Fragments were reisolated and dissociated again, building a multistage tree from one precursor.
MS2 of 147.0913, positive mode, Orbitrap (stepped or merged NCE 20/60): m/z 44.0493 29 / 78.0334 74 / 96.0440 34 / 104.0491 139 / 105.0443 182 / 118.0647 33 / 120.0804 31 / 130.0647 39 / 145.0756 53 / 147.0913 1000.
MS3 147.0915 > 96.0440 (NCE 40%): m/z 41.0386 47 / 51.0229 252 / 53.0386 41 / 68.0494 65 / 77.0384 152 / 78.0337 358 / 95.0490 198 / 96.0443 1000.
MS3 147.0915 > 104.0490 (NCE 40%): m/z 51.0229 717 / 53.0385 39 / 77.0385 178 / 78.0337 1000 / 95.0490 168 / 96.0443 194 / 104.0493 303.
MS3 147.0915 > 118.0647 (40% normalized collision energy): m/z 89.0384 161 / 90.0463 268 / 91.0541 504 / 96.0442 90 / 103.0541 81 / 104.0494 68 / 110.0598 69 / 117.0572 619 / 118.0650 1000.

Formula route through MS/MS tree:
C9H11N2+ -(C2H5N)-> C7H6N+
C9H11N2+ -(CH3N)-> C8H8N+
1. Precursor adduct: [M+H]+
2. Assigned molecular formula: C9H10N2
3. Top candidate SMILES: c1cncc(C2=NCCC2)c1
4. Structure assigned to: Myosmine
5. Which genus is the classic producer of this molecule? Nicotiana
